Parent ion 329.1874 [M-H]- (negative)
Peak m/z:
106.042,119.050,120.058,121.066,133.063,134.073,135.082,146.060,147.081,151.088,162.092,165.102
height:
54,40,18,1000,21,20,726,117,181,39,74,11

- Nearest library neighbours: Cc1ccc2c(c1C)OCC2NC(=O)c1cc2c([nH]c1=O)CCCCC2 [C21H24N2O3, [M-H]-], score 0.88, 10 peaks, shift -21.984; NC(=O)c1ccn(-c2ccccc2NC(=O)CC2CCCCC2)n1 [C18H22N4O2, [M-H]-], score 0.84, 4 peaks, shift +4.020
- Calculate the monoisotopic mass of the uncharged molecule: 330.1943
- What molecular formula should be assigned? C19H26N2O3
- How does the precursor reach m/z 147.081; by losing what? C9H14N2O2
- Which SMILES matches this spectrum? CC(=O)NC1(C(=O)NC2COc3c2ccc(C)c3C)CCCCC1
- MS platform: Bruker timsTOF Pro 2
- Which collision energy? 60 eV
- Collision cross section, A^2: 187.6
